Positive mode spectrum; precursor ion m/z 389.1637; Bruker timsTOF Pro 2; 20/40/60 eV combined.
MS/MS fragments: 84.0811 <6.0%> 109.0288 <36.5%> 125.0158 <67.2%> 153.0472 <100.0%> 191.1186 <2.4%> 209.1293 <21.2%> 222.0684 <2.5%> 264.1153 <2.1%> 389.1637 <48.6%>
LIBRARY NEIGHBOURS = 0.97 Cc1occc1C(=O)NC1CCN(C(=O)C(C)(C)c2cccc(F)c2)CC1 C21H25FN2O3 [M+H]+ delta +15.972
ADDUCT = [M+H]+
FORMULA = C21H25ClN2O3
PRECURSOR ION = C21H26ClN2O3+
FRAGMENTS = 209.1293 C11H17N2O2+; 153.0472 C9H10Cl+; 125.0158 C7H6Cl+; 109.0288 C6H5O2+; 84.0811 C5H10N+
SMILES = Cc1occc1C(=O)NC1CCN(C(=O)C(C)(C)c2cccc(Cl)c2)CC1
